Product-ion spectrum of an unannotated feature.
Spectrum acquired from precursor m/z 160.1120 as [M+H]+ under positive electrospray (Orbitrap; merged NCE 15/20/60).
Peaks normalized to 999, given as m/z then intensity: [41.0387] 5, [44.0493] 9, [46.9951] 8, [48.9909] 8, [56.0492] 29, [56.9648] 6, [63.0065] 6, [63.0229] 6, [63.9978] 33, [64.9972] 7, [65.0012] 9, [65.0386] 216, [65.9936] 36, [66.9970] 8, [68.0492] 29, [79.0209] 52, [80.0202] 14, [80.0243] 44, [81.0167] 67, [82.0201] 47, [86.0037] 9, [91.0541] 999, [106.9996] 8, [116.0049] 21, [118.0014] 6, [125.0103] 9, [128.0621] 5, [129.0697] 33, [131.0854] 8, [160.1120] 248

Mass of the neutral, [M+H]+ basis: 160.1120 - 1.0073 = 159.1047 Da
Only C11H13N fits within 5 ppm (-0.5 ppm, RDBE 6).
Identify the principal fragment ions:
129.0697 C10H9+, loss of methylamine (CH5N)
91.0541 C7H7+, loss of C4H7N; benzyl/tropylium
65.0386 C5H5+, loss of C6H9N
What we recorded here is pargyline, with formula C11H13N and SMILES c1cccc(CN(C)CC#C)c1.
What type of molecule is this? Benzenoids > Benzene and substituted derivatives > Phenylmethylamines
